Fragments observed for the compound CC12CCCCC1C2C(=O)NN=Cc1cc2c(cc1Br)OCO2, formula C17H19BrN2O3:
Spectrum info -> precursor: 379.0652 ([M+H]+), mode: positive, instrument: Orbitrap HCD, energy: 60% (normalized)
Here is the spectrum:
intense (over 30%): 95.085, 67.054, 190.037, 164.058, 93.069, 134.036, 225.949, 137.096.
